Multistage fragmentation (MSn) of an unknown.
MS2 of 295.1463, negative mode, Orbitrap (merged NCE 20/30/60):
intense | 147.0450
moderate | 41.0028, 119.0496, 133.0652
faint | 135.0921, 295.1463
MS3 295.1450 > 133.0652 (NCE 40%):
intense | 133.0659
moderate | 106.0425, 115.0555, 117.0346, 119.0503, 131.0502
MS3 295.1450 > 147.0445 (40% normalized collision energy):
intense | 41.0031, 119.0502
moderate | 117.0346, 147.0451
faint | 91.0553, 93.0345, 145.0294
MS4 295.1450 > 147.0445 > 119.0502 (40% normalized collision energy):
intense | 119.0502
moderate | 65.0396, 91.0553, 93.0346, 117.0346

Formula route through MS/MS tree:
C18H19N2O2- -(C9H10N2O)-> C9H9O-
C18H19N2O2- -(C9H12N2)-> C9H7O2- -(CO)-> C8H7O-
ADDUCT: [M-H]-
FORMULA: C18H20N2O2
SMILES: CNCc1cccc(NC(=O)C2COc3ccccc3C2)c1
NAME: N-{3-[(methylamino)methyl]phenyl}-3,4-dihydro-2H-1-benzopyran-3-carboxamide
